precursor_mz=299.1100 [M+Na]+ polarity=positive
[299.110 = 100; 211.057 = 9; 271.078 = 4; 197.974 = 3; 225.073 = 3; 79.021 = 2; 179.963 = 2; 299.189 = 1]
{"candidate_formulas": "C12H20O7 (-0.4 ppm), C9H20F3N2O2P (-2.4 ppm), C13H24O2S2 (-3.6 ppm), C9H12N10O (+4.4 ppm); 11 CHNOPSFCl formulas within 5 ppm", "formula": "C12H20O7", "precursor_ion": "C12H20NaO7+", "fragments": "271.078 C10H16NaO7+, 211.057 C8H12NaO5+", "neutral_losses": "C2H4 (ethylene) to 271.078", "class": "Carboxylic acids and derivatives / Tricarboxylic acids and derivatives", "smiles": "CCOC(=O)CC(O)(CC(=O)OCC)C(=O)OCC", "name": "Triethyl", "instrument": "Orbitrap ID-X", "collision_energy": "20% (normalized)"}
